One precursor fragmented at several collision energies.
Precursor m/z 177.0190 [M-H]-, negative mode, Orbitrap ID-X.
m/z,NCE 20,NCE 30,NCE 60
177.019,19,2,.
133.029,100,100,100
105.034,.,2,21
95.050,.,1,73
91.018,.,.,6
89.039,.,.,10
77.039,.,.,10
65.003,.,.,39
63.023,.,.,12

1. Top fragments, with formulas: 133.029 C8H5O2-, 105.034 C7H5O-, 89.039 C7H5-
2. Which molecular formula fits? C9H6O4
3. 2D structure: O=C(O)c1coc2cccc(O)c12
